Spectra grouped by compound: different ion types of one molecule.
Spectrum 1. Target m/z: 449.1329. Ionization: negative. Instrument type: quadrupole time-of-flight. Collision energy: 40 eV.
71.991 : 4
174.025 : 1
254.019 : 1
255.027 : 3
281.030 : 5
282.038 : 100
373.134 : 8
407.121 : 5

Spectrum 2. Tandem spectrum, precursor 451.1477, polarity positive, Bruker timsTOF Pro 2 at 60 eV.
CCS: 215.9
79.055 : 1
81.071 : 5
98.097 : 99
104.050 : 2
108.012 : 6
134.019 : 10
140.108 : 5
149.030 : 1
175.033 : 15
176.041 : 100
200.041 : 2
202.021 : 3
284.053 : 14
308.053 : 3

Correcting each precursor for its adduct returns 450.1402 from 449.1329 as [M-H]-, 450.1404 from 451.1477 as [M+H]+.
formula	C20H26N4O4S2
fragments	from the [M-H]- precursor, 407.121 C18H23N4O3S2-
smiles	CC(=O)NC1(C(=O)Nc2nc(-c3ccc(S(=O)(=O)N(C)C)cc3)cs2)CCCCC1
